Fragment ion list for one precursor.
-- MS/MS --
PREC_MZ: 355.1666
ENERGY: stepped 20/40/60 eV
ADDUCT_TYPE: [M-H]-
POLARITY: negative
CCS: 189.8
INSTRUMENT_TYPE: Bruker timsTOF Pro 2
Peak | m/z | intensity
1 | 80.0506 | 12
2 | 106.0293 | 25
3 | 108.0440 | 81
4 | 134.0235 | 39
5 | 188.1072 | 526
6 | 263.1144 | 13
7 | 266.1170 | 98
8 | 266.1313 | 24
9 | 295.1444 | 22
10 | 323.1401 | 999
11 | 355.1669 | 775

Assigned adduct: [M-H]-. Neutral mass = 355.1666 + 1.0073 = 356.1739 Da.
Considering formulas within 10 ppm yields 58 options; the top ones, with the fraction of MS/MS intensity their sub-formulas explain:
C20H24N2O4 +0.8 ppm, 100%
C13H24N8O2S -1.2 ppm, 100%
C15H25ClN6O2 +3.2 ppm, 100%
C14H25N6O3P +3.7 ppm, 100%
Rather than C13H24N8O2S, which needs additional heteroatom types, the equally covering C20H24N2O4 is selected (+0.8 ppm, RDBE 10).
Fragment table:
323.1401 C19H19N2O3-, loss of methanol (CH4O)
266.1170 C17H16NO2-, loss of C3H7NO2
188.1072 C12H14NO-, loss of C8H9NO3
134.0235 C7H4NO2-, loss of C13H19NO2
108.0440 C6H6NO-, loss of C14H17NO3
Portions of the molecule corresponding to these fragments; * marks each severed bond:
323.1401 *c1ccccc1C1(CNC(=O)c2ccn(C)c(=O)c2)CCOCC1
188.1072 *NCC1(c2ccccc2*)CCOCC1
134.0235 *C(=O)c1ccn(C)c(=O)c1
108.0440 *c1ccn(C)c(=O)c1
The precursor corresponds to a C20H24N2O4 species with structure COc1ccccc1C1(CNC(=O)c2ccn(C)c(=O)c2)CCOCC1.
